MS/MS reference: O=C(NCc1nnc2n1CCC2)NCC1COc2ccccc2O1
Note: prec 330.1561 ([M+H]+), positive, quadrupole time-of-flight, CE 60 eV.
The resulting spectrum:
strong [>30%]: 110.0717 / 122.0717 | medium [5-30%]: 82.0402 / 93.0574 / 165.0776 | weak [<5%]: 67.0543 / 68.0499 / 77.0391 / 94.0649 / 139.0986
